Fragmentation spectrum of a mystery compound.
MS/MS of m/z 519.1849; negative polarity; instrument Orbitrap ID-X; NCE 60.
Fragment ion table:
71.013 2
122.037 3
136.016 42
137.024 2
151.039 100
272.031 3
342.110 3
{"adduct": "[M-H]-", "fragments": "342.110 C19H18O6-; 151.039 C8H7O3-; 136.016 C7H4O3-", "formula": "C26H32O11", "class": "Lignan glycosides", "name": "Epipinoresinol-4'-O-|A-D-glucoside", "smiles": "COc1cc(C2OCC3C(c4ccc(OC5OC(CO)C(O)C(O)C5O)c(OC)c4)OCC23)ccc1O"}
